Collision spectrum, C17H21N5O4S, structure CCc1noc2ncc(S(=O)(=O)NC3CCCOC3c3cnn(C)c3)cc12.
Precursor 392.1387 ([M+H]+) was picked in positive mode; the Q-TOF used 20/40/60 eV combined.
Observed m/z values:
DOMINANT: 83.061 [C4H7N2+], 98.061 [C5H8NO+], 99.068, 310.086 [C13H16N3O4S+], 392.140 [C17H22N5O4S+]
INTERMEDIATE: 70.065 [C4H8N+], 81.034 [C5H5O+], 95.061 [C5H7N2+], 136.088 [C7H10N3+], 137.095, 165.103 [C9H13N2O+], 181.122
